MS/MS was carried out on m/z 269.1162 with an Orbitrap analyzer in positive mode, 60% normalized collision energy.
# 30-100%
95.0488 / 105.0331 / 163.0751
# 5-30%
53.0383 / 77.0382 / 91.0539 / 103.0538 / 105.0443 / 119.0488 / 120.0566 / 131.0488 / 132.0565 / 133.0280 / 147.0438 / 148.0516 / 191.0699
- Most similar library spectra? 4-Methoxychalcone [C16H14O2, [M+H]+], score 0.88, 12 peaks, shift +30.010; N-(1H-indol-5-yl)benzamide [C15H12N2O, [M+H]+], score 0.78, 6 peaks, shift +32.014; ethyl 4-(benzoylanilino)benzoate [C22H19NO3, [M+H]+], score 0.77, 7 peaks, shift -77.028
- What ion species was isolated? [M+H]+
- So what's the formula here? C17H16O3
- Interpreted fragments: 163.0751 C10H11O2+; 105.0331 C7H5O+; 95.0488 C6H7O+
- rdbe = 10
- Groups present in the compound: ketone, methoxy, benzene ring
- Best-matching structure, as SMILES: O(C)c1cc(C=CC(=O)c2ccccc2)ccc1OC
- State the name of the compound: 3,4-Dimethoxychalcone
